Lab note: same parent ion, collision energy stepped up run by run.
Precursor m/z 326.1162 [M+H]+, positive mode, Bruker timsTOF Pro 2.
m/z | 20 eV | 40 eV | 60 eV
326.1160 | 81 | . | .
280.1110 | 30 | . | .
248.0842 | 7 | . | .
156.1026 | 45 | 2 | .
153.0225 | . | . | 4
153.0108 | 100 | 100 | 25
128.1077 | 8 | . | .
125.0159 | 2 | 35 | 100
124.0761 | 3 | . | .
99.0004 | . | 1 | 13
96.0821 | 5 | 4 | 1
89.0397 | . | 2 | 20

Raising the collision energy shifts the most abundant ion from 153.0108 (C8H6ClO+) to 125.0159 (C7H6Cl+).
Interpreted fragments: 280.1110 C15H19ClNO2+, 156.1026 C8H14NO2+, 153.0108 C8H6ClO+, 125.0159 C7H6Cl+, 89.0397 C7H5+. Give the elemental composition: C16H20ClNO4. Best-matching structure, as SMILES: C(OC)C1(C(=O)O)CCN(C(=O)c2ccc(C)c(Cl)c2)CC1.
